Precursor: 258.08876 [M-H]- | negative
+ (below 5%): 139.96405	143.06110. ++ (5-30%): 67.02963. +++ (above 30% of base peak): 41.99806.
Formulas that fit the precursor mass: C13H13N3O3 (+1.3 ppm), C10H14FN3O4 (-3.1 ppm), C10H20ClF2NS (-4.9 ppm); 10 CHNOPSFCl formulas within 5 ppm
Write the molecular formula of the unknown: C13H13N3O3
What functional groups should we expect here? carboxylic acid; amide; benzene ring; imidazole
Structural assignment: c1cncn1-c1cccc(C(=O)NCCC(=O)O)c1
Instrument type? Orbitrap ID-X
Collision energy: 60% (normalized)
